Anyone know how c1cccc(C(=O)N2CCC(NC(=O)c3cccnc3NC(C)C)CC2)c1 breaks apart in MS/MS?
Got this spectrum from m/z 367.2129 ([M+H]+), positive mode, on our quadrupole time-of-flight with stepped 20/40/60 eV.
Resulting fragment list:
ProductMz	Rel. Int.	assignment
77.039	12	C6H5+
93.045	17	C5H5N2+
104.050	2	C7H6N+
105.034	29	C7H5O+
121.040	36	C6H5N2O+
123.056	3	C6H7N2O+
145.076	81	C9H9N2+
163.087	78	C9H11N2O+
188.107	2	C12H14NO+
225.066	2
325.167	8	C18H21N4O2+
367.214	100	C21H27N4O2+
CCS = 194.0
